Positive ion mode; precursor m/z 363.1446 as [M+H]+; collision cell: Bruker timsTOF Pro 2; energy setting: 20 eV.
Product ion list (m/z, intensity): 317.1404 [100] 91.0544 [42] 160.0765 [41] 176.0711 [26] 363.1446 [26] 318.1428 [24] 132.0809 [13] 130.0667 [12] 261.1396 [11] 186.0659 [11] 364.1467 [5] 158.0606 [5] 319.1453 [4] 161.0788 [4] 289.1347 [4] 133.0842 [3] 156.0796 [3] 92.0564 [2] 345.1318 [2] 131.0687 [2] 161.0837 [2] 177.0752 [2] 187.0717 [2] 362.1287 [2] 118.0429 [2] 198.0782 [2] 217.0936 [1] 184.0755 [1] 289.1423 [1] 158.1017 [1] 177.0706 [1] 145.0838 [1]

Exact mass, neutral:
362.1379
Formula, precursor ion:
C20H19N4O3+
Determine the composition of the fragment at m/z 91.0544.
C7H7+
Diagnostic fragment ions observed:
91.0544 = benzyl/tropylium
Which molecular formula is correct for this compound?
C20H18N4O3
Index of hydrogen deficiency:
14
Identify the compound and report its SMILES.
O=C(O)C1Cc2ccccc2CN1C(=O)c1cn(Cc2ccccc2)nn1
